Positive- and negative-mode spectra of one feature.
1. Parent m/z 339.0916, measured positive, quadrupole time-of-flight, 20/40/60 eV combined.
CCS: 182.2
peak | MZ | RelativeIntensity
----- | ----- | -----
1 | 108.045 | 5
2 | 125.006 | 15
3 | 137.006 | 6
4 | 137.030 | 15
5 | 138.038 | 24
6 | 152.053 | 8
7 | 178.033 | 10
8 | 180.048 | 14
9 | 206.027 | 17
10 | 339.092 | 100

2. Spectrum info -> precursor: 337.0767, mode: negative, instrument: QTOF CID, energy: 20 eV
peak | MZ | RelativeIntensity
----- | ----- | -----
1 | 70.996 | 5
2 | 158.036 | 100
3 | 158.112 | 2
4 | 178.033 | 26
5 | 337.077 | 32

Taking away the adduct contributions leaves 338.0843 from 339.0916 as [M+H]+; 338.0840 from 337.0767 as [M-H]-.
Formula	C17H14N4O2S
Fragments	from the [M+H]+ precursor, 206.027 C10H8NO2S+; 180.048 C9H10NOS+; 178.033 C9H8NOS+; 138.038 C7H8NS+; 137.030 C7H7NS+
Smiles	Cc1ccc(-c2nc(C)c(C(=O)Nc3ccc4c[nH]nc4c3)s2)o1
